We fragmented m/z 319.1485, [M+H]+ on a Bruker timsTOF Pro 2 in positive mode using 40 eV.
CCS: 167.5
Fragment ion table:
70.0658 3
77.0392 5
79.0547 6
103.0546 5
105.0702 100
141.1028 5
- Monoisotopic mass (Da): 318.1402
- Possible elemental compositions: C17H22N2O2S (+3.2 ppm), C16H24ClFO3 (+4.5 ppm), C10H22F3N4O2P (-6.4 ppm); 47 CHNOPSFCl formulas within 10 ppm
- MolecularFormula: C17H22N2O2S
- Diagnostic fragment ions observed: 77.0392 = phenyl, 70.0658 = pyrrolinium (proline/pyrrolidine immonium)
- What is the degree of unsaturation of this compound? 8
- Predicted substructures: amide; lactam; thioether; benzene ring
- Molecular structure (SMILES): C(SCc1ccc(C)cc1)C(=O)NC1CCN(C2CC2)C1=O
